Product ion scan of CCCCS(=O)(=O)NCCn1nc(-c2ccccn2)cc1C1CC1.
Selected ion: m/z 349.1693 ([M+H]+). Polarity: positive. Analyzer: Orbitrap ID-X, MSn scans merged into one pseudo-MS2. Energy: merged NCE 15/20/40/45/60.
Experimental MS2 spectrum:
44.0493 = 16 <C2H6N+>
57.0696 = 4 <C4H9+>
93.0571 = 4
117.0571 = 17 <C8H7N+>
130.0649 = 6
142.0650 = 6
143.0727 = 14
184.0867 = 7 <C11H10N3+>
186.1024 = 64 <C11H12N3+>
198.1023 = 8 <C12H12N3+>
229.1446 = 4 <C13H17N4+>
349.1686 = 100 <C17H25N4O2S+>
